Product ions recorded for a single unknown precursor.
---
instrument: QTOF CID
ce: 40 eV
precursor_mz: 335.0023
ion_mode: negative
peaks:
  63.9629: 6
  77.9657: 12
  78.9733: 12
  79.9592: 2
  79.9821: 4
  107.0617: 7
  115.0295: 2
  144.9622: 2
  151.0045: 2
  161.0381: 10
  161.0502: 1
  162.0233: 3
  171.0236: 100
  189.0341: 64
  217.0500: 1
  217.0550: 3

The [M-H]- assignment implies a neutral mass of 335.0023 + 1.0073 = 336.0096 Da.
Taking C12H14Cl2N2O3S from the 121 candidates at 10 ppm (-1.9 ppm error, RDBE 6).
Assign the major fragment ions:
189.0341 C6H9N2O3S-, loss of C6H4Cl2
171.0236 C6H7N2O2S-, loss of C6H6Cl2O
107.0617 C6H7N2-, loss of C6H6Cl2O3S
78.9733 HNO2S-, loss of C12H12Cl2NO
77.9657 NO2S-, loss of C12H13Cl2NO
Fragmentation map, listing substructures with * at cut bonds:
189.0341 *S(=O)(=O)NC1(C(N)=O)CCCC1
78.9733 *NS(*)(=O)=O
77.9657 *NS(*)(=O)=O
The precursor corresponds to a C12H14Cl2N2O3S species with structure NC(=O)C1(NS(=O)(=O)c2c(Cl)cccc2Cl)CCCC1.
